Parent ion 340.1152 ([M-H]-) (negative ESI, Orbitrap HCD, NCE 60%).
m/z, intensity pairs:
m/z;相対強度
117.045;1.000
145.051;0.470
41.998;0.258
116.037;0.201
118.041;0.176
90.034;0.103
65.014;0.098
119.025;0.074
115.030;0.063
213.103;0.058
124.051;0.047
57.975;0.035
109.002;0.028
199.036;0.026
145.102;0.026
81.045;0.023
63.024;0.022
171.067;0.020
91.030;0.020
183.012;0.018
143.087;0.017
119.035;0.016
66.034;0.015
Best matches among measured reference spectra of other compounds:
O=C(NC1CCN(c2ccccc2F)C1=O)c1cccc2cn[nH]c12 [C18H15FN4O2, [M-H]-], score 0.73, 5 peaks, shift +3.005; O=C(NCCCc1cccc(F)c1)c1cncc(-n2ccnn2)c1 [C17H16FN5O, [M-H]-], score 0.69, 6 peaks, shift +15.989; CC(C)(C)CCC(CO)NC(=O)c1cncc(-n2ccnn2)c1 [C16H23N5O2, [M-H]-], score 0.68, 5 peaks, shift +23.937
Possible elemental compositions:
C11H19F3N5O2P (-1.1 ppm), C15H15N7O3 (-3.4 ppm), C13H14F3N7O (+3.8 ppm), C12H25Cl2N5S (+5.0 ppm); 32 CHNOPSFCl formulas within 5 ppm
Which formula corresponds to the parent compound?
C15H15N7O3
Best-matching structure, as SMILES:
Cn1cc(C(=O)NCCn2cc(-c3ccc(C(=O)O)cn3)nn2)cn1
